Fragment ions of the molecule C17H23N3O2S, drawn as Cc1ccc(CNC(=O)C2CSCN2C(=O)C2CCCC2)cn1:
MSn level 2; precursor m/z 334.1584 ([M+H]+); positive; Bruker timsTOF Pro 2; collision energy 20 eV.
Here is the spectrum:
peak_mz    int        ion
238.1012   100.0      C11H16N3OS+
334.1589   61.8       C17H24N3O2S+
212.0747   19.3       C10H14NO2S+
184.0795   17.7       C9H14NOS+
97.0654    10.1       C6H9O+
240.0972   4.9
88.0217    4.9        C3H6NS+
69.0704    4.8        C5H9+
Collision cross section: 179.7
